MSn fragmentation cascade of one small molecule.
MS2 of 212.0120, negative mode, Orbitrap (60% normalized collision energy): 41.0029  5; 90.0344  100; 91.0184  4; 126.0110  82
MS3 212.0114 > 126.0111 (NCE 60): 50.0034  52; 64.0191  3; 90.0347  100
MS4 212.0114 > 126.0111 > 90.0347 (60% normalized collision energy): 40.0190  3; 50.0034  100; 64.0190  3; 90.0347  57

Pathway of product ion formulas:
C9H7ClNO3- -(C3H2O3)-> C6H5ClN- -(ClH)-> C6H4N-
ADDUCT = [M-H]-
FORMULA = C9H8ClNO3
SMILES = CC(=O)Nc1c(Cl)cccc1C(=O)O
